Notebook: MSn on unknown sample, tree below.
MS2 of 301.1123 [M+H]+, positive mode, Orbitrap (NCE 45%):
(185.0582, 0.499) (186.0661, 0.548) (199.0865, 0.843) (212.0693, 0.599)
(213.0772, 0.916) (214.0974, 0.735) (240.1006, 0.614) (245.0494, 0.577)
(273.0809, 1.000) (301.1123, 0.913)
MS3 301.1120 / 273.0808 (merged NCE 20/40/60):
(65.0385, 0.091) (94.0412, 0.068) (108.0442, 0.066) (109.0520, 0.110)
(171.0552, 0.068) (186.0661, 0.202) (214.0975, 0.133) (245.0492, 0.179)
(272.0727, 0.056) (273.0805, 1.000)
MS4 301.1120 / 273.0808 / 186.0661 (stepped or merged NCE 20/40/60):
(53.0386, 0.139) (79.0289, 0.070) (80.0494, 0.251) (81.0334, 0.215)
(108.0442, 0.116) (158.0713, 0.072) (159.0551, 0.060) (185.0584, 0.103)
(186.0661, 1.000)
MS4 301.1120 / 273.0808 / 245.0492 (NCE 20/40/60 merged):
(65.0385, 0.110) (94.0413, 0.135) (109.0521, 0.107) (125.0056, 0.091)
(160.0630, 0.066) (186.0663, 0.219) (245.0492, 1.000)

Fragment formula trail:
C15H17N4OS+, minus C2H4 gives C13H13N4OS+, minus C2H4 gives C11H9N4OS+
Formula	C15H16N4OS
Smiles	CCOc1ccc(-c2ccc3nnc(SCC)n3n2)cc1
